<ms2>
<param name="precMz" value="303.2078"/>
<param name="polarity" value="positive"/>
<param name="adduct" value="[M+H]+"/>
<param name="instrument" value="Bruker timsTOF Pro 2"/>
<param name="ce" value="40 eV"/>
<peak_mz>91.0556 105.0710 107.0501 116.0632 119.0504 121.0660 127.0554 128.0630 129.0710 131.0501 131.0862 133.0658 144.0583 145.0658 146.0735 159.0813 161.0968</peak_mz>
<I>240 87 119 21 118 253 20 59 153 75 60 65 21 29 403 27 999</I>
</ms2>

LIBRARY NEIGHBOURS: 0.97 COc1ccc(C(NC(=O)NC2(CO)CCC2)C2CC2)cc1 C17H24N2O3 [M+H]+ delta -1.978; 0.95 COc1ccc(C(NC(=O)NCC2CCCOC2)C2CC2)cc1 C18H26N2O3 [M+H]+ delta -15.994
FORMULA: C18H26N2O2
FRAGMENTS: 161.0968 C11H13O+; 146.0735 C10H10O+; 121.0660 C8H9O+
SMILES: COc1ccc(C(NC(=O)N(C(C)C)C2CC2)C2CC2)cc1
